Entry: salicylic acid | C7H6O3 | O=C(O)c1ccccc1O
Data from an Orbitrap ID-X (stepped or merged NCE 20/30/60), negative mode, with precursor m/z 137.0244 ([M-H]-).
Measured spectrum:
93.0340:100 137.0237:35 65.0391:13
